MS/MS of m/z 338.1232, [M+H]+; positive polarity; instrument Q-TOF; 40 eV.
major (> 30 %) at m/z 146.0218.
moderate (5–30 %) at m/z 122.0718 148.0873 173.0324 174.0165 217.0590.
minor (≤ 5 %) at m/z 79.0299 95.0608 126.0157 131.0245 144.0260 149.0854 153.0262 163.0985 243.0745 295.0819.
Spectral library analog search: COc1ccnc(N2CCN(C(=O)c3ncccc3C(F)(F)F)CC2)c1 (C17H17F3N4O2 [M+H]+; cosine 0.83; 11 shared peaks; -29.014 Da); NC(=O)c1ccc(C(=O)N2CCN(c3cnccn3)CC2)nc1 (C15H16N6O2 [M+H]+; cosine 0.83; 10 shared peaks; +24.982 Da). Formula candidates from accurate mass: C15H14F3N5O (+2.6 ppm), C11H20ClF4N3O2 (-6.2 ppm), C13H24Cl2F3NO (-8.2 ppm); 58 CHNOPSFCl formulas within 10 ppm. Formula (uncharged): C15H14F3N5O. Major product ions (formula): 217.0590 C9H8F3N2O+; 174.0165 C7H3F3NO+; 173.0324 C7H4F3N2+; 153.0262 C7H3F2N2+; 148.0873 C8H10N3+; 146.0218 C6H3F3N+; 122.0718 C6H8N3+. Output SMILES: O=C(c1ncccc1C(F)(F)F)N1CCN(c2cnccn2)CC1.
